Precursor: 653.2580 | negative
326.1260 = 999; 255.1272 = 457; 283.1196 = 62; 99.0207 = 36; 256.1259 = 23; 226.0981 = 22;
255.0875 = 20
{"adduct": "[2M-H]-", "formula": "C16H17N5O3", "precursor_ion": "C32H33N10O6-", "groups": "amide; imide; urea; benzene ring; pyrazole", "smiles": "O=C(CCC1NC(=O)NC1=O)NCc1ccc(-c2ccn[nH]2)cc1", "instrument": "Bruker timsTOF Pro 2", "collision_energy": "stepped 20/40/60 eV", "ccs": "236.3"}
